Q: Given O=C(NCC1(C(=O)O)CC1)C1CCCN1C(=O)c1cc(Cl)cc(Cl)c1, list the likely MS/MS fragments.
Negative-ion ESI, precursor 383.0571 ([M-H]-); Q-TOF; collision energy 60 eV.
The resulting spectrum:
139.0509: 100 <C6H7N2O2->
178.0063: 29 <C9H5ClNO->
114.0563: 27 <C5H8NO2->
111.0198: 24
144.9616: 20 <C6H3Cl2->
206.0385: 18 <C11H9ClNO->
185.0351: 5
238.9838: 4
96.0463: 4 <C5H6NO->
165.0687: 4
170.0609: 4 <C11H8NO->
204.0209: 4
206.0331: 3
202.9972: 3
187.9761: 3
224.9771: 2
